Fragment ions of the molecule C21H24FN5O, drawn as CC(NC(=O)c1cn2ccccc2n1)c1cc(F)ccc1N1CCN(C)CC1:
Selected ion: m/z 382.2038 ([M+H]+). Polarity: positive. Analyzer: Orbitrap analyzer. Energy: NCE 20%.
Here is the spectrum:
peaks = [(70.0650,3,"C4H8N+"),(178.1028,2,"C11H13FN+"),(188.0820,30,"C10H10N3O+"),(221.1452,100,"C13H18FN2+"),(382.2040,26,"C21H25FN5O+")]
